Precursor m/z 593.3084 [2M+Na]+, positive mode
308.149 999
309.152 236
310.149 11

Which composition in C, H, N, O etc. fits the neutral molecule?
C15H19N5O
What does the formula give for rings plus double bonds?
9
Which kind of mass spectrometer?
Bruker timsTOF Pro 2
Collision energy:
40 eV
Collision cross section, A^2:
259.3
